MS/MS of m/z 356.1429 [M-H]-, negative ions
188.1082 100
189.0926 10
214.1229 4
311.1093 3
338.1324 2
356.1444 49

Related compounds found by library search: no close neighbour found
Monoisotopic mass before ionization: 357.1496
Formulas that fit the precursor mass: C21H24ClNO2 (+1.7 ppm), C22H19N3O2 (+6.9 ppm), C15H23N3O7 (-9.6 ppm); 68 CHNOPSFCl formulas within 10 ppm
What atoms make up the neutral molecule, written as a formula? C21H24ClNO2
Which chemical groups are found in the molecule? amide; alcohol; benzene ring; aryl chloride
Annotation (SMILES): O=C(NC(CCO)c1ccc(Cl)cc1)C1C2C3CC4C5C3CC2C5C41
Which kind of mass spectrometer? Bruker timsTOF Pro 2
Energy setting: 40 eV
CCS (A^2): 189.6
